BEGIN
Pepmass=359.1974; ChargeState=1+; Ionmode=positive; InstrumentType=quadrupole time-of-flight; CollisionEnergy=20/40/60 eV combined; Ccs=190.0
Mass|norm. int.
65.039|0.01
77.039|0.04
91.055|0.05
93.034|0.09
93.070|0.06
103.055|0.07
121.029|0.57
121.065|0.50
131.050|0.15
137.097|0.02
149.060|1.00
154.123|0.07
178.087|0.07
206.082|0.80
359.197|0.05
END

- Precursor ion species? [M+H]+
- Best-fit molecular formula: C20H26N2O4
- What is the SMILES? CCOc1ccccc1C(=O)NCC(=O)NC1C2CCOC2C12CCC2
